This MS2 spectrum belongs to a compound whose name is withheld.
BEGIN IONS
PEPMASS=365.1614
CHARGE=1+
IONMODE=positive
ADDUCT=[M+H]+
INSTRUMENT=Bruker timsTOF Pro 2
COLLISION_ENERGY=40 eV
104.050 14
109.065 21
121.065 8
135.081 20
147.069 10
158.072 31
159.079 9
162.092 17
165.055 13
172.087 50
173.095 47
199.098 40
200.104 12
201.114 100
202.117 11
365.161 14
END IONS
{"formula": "C20H20N4O3", "smiles": "COc1cccc(C(C(=O)O)N2CCn3c(nnc3-c3ccccc3)C2)c1", "name": "2-(3-methoxyphenyl)-2-{3-phenyl-5H,6H,7H,8H-[1,2,4]triazolo[4,3-a]pyrazin-7-yl}acetic acid"}
